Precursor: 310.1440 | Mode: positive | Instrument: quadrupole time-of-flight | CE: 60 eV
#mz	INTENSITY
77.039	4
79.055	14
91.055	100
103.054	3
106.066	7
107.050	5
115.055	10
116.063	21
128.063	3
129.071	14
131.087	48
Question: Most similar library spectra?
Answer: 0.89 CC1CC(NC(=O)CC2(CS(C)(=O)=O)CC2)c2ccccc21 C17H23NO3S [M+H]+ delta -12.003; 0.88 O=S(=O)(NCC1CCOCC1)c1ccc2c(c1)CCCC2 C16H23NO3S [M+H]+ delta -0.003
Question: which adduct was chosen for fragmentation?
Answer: [M+H]+
Question: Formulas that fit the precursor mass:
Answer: C19H19NO3 (+0.7 ppm), C13H21F2NO5 (-6.6 ppm), C10H24N5O2PS (-6.8 ppm), C13H24ClNO5 (+7.8 ppm), C14H25F2NS2 (-9.5 ppm); 32 CHNOPSFCl formulas within 10 ppm
Question: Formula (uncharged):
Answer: C19H19NO3
Question: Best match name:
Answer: 2-phenyl-2-[(1,2,3,4-tetrahydronaphthalen-2-yl)formamido]acetic acid
Question: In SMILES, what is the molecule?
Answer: O=C(NC(C(=O)O)c1ccccc1)C1CCc2ccccc2C1
